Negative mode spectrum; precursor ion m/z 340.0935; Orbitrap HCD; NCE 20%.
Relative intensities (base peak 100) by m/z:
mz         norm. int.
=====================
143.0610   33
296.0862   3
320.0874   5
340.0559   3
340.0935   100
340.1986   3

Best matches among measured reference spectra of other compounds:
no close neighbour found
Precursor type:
[M-H]-
Monoisotopic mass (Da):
341.1010
Candidate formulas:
C15H17F2N3O2S (-0.5 ppm), C8H14F3N9OS (+4.0 ppm), C10H12F5N7O (-4.6 ppm); 39 CHNOPSFCl formulas within 5 ppm
What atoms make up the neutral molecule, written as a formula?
C15H17F2N3O2S
Product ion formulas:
320.0874 C15H15FN3O2S-; 143.0610 C9H7N2-
Which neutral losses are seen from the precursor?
FH (hydrogen fluoride) to 320.0874
Connectivity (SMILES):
N(C1CCC(F)(F)CC1)S(=O)(=O)c1cnn(-c2ccccc2)c1
